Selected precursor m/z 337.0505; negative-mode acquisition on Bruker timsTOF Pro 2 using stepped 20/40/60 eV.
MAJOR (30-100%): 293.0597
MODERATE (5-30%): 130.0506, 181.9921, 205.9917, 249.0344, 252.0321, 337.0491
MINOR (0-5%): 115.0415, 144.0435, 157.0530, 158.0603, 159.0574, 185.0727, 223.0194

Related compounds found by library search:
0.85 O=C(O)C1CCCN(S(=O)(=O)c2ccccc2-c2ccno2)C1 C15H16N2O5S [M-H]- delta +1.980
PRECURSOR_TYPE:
[M-H]-
What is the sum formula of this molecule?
C14H14N2O6S
Library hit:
4-[2-(1,2-oxazol-5-yl)benzenesulfonyl]morpholine-2-carboxylic acid
SMILES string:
O=C(O)C1CN(S(=O)(=O)c2ccccc2-c2ccno2)CCO1
